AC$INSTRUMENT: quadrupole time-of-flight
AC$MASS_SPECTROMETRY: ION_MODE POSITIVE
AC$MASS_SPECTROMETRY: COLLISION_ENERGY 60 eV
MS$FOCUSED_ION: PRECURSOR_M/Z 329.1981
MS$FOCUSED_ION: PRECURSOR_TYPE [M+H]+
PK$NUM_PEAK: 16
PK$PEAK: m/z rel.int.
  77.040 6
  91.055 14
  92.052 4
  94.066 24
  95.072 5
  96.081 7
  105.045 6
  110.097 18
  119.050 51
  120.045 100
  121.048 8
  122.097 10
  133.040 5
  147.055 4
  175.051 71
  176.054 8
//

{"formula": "C18H24N4O2", "smiles": "Cc1ccc(-c2cc(C(=O)N3CCCC4(CCN(C)C4)C3)[nH]n2)o1"}
